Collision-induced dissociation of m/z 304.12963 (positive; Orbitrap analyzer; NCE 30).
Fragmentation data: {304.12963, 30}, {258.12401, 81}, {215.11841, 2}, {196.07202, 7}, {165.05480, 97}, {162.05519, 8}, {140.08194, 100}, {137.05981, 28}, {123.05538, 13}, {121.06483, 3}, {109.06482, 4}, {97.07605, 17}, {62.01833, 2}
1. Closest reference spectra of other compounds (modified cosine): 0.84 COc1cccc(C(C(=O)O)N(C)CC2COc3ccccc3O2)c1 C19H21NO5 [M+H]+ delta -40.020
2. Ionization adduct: [M+H]+
3. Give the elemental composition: C15H17N3O4
4. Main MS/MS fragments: 258.12401 C14H16N3O2+; 165.05480 C9H9O3+; 140.08194 C6H10N3O+; 137.05981 C8H9O2+; 97.07605 C5H9N2+
5. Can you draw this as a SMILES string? COc1ccc(C(NC(=O)c2cc(C)nn2C)C(=O)O)cc1
